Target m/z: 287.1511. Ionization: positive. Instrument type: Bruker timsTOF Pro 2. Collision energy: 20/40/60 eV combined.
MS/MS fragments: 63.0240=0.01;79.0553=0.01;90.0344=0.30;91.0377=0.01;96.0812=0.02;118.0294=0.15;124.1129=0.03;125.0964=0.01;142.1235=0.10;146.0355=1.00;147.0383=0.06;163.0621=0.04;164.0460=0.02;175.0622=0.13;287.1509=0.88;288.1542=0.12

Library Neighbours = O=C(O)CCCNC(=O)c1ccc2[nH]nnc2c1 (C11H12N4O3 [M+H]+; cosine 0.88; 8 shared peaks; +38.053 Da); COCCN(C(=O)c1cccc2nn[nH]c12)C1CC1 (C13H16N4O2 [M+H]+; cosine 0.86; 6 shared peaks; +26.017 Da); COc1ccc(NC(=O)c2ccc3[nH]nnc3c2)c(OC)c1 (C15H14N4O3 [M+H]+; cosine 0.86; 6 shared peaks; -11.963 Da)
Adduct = [M+H]+
Neutral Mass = 286.1430
Candidate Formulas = C10H21F3N4S (-0.3 ppm), C15H18N4O2 (+3.0 ppm), C9H20F2N4O4 (-5.0 ppm), C8H15FN10O (+8.4 ppm), C12H22N4O2S (-8.8 ppm); 23 CHNOPSFCl formulas within 10 ppm
Formula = C15H18N4O2
Fragments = 175.0622 C8H7N4O+, 146.0355 C7H4N3O+, 90.0344 C6H4N+
Smiles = O=C(c1cccc2nn[nH]c12)N1CCC2OCCCC2C1
